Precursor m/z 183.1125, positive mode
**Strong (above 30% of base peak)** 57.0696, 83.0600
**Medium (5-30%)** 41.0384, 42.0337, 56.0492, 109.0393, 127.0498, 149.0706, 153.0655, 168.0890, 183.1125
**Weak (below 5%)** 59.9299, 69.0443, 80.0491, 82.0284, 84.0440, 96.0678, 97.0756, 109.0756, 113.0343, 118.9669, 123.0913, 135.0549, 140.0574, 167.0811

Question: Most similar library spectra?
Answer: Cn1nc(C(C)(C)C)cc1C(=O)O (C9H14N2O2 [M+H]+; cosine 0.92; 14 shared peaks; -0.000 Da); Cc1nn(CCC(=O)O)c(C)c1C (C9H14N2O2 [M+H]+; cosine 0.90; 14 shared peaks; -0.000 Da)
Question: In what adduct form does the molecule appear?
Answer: [M+H]+
Question: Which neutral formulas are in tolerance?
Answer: C9H14N2O2 (-1.7 ppm), C4H15ClN6 (+3.0 ppm)
Question: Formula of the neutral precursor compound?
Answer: C9H14N2O2
Question: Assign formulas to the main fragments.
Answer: 127.0498 C5H7N2O2+, 83.0600 C4H7N2+, 57.0696 C4H9+
Question: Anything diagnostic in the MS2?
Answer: 57.0696 = butyl cation
Question: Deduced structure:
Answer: Cn1cc(C(=O)O)c(C(C)(C)C)n1
Question: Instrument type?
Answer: Orbitrap ID-X
Question: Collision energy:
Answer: 45% (normalized)
